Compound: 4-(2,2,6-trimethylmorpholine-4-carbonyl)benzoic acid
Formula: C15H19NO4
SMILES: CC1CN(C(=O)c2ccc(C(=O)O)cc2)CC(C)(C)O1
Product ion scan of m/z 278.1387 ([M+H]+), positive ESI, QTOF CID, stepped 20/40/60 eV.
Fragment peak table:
w below 5%:
93.0339
m 5-30%:
112.1125 121.0291 207.0664 260.1289
s above 30% of base peak:
149.0247 278.1392
Ion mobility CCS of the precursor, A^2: 167.2
